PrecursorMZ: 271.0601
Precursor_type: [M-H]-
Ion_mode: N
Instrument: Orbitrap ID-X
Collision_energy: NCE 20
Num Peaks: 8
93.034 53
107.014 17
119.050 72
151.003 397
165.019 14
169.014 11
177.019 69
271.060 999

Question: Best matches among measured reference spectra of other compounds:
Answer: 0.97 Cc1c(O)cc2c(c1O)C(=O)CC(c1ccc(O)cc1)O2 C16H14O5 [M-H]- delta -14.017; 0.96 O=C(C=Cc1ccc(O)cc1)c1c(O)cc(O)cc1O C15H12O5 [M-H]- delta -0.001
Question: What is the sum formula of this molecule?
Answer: C15H12O5
Question: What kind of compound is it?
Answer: Flavonoids / Flavans
Question: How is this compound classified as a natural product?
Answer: Shikimates and Phenylpropanoids; Flavonoids
Question: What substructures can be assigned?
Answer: ketone, phenol, benzene ring
Question: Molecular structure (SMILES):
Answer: O=C1CC(c2ccc(O)cc2)Oc2cc(O)cc(O)c21
Question: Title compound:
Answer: naringenin
